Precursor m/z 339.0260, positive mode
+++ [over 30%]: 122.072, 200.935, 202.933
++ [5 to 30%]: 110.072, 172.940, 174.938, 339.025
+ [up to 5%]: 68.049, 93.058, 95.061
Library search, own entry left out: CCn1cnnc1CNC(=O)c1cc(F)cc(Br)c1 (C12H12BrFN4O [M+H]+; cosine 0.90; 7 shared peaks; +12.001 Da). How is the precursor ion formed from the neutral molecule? [M+H]+. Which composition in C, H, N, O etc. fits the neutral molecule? C13H12BrFN4O. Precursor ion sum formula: C13H13BrFN4O+. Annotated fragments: 200.935 C7H3BrFO+, 172.940 C6H3BrF+, 122.072 C6H8N3+, 110.072 C5H8N3+. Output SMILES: O=C(NCc1nnc2n1CCC2)c1cc(F)cc(Br)c1. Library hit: 3-bromo-5-fluoro-N-({5H,6H,7H-pyrrolo[2,1-c][1,2,4]triazol-3-yl}methyl)benzamide. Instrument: Bruker timsTOF Pro 2. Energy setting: 40 eV. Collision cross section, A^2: 172.9.
